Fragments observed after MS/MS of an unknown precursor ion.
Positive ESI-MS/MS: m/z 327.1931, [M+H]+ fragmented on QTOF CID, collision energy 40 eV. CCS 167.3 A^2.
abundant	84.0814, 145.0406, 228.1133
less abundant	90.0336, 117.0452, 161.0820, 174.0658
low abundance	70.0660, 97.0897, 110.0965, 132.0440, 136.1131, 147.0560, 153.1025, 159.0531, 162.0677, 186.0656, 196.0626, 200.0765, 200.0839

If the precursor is [M+H]+, then M = 327.1931 - 1.0073 = 326.1858 Da.
10 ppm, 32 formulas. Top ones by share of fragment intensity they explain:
C9H24ClFN10 +0.1 ppm, 83%
C17H22N6O +1.0 ppm, 99%
C14H23FN6O2 -2.5 ppm, 79%
Fragment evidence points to C17H22N6O; deviation +1.0 ppm, 10 rings plus double bonds.
The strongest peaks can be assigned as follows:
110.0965 C7H12N+, loss of C10H11N5O
90.0336 C6H4N+, loss of C11H19N5O
84.0814 C5H10N+, loss of C12H13N5O; tetrahydropyridinium (piperidine type)
Formula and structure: C17H22N6O; O=C(c1ccccc1-n1cnnn1)N1CCCC(N2CCCC2)C1
